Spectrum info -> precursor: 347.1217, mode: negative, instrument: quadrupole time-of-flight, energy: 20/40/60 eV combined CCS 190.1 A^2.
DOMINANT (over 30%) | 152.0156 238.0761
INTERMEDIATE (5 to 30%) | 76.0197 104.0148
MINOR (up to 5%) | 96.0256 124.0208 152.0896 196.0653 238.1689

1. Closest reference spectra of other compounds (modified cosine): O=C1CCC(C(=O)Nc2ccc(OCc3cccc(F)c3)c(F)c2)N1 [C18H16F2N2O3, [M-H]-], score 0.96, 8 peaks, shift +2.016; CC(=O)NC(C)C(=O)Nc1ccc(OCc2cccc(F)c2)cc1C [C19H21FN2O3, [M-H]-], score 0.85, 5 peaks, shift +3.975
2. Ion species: [M-H]-
3. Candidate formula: C18H18F2N2O3
4. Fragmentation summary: 238.0761 C11H11FN2O3-; 152.0156 C7H3FNO2-; 124.0208 C6H3FNO-
5. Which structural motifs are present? amide; benzene ring; aryl fluoride
6. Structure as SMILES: CC(=O)N(C)CC(=O)Nc1ccc(OCc2cccc(F)c2)c(F)c1
